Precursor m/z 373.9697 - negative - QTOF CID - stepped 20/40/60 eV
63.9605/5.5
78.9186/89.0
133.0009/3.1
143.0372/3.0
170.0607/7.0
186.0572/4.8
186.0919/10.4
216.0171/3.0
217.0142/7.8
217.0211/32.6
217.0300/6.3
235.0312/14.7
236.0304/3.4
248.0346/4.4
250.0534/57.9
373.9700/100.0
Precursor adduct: [M-H]-. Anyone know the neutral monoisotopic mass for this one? 374.9776. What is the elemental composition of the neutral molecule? C13H14BrNO5S. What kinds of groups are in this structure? carboxylic acid, amide, sulfone, benzene ring, pyrrolidine, aryl bromide. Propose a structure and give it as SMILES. CS(=O)(=O)c1cc(C(=O)N2CCCC2C(=O)O)ccc1Br.
